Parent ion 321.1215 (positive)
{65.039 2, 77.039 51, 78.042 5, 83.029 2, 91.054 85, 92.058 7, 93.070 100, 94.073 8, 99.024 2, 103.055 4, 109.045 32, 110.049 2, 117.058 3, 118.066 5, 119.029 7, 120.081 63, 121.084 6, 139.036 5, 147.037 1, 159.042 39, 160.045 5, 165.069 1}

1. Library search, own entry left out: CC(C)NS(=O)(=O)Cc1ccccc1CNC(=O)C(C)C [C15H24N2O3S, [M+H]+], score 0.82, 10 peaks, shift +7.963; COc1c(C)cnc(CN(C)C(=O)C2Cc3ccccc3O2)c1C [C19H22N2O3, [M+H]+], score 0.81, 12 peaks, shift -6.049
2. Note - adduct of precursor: [M+H-CH3OH]+
3. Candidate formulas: C18H19F3N2O2 (+1.6 ppm), C8H17F5N8O2 (+2.8 ppm), C10H23F3N4O4S (+3.5 ppm), C15H26ClFN2O2S (+4.8 ppm); 79 CHNOPSFCl formulas within 10 ppm
4. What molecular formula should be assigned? C18H19F3N2O2
5. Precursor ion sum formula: C17H16F3N2O+
6. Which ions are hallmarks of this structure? 91.054 = benzyl/tropylium; 77.039 = phenyl
7. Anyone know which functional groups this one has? methoxy; urea; benzene ring; trifluoromethyl
8. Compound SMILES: O=C(NCc1cccc(C(F)(F)F)c1)NCc1ccccc1COC
9. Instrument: Bruker timsTOF Pro 2
10. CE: 60 eV
11. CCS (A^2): 168.2
